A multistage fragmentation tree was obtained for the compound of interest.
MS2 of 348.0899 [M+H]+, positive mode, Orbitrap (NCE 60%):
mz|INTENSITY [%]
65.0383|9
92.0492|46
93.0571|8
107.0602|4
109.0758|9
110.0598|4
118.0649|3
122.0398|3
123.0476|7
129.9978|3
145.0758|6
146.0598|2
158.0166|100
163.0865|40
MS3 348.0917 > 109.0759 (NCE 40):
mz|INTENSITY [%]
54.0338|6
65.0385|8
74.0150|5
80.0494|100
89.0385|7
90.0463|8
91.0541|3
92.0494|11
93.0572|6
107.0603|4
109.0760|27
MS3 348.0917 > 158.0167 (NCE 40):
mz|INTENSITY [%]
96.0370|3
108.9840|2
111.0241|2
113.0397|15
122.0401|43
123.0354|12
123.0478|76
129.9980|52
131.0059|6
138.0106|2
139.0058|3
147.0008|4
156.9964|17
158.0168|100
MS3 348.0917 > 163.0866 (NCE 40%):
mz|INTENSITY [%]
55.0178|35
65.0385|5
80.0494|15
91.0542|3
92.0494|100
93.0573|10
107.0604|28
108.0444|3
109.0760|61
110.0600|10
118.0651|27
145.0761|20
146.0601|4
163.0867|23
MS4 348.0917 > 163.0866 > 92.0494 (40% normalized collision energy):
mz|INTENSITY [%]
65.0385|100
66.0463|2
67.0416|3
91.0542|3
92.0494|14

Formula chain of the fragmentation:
C17H16ClFN3O2+ -(C11H7ClFNO2)-> C6H9N2+
C17H16ClFN3O2+ -(C10H10N2O2)-> C7H6ClFN+
C17H16ClFN3O2+ -(C8H5ClFNO)-> C9H11N2O+ -(C3H5NO)-> C6H6N+
FORMULA	C17H15ClFN3O2
NAME	EiM08-09420
SMILES	O=C(NCc1cccnc1)C1CC(=O)N(c2ccc(Cl)c(F)c2)C1
